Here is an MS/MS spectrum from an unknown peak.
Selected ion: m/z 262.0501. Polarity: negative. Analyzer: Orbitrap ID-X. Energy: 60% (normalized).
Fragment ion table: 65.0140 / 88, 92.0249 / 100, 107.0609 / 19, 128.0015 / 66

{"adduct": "[M-H]-", "formula": "C11H10ClN5O", "smiles": "n1c(Cl)cncc1NC(=O)Nc1ccc(C)nc1"}
